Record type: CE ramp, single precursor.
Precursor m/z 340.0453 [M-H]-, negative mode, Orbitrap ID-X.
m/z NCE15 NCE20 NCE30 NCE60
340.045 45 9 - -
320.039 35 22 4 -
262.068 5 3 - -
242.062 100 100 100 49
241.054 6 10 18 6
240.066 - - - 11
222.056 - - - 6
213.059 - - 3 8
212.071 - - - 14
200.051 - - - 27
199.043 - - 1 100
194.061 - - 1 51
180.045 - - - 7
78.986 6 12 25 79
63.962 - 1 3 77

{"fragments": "320.039 C15H11FNO4S-; 242.062 C14H9FNO2-; 241.054 C14H8FNO2-; 200.051 C12H7FNO-; 78.986 CH3O2S-; 63.962 O2S-", "formula": "C15H13F2NO4S", "class": "Diphenylethers", "smiles": "CC(=O)c1ccc(NS(C)(=O)=O)c(Oc2ccc(F)cc2F)c1"}
